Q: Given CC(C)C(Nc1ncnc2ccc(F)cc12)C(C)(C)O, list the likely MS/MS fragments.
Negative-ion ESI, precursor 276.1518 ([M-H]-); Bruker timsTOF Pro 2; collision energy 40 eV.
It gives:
      m/z    Int. % assignment
=============================
  120.025         5
  127.031         3
  135.037         6
  147.036         4  C8H4FN2-
  149.053         9  C8H6FN2-
  160.031        12  C8H3FN3-
  162.047        31  C8H5FN3-
  175.055        30
  216.092         3
  217.065         3
  217.070         3
  218.110       100 C12H13FN3-
